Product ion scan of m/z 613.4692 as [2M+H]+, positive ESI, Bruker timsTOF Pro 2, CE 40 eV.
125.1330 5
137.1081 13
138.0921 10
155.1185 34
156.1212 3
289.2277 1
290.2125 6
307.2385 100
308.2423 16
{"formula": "C18H30N2O2", "smiles": "O=C1CCC(NC(=O)C2CC(C)CC(C)(C)C2)C(C2CC2)N1"}
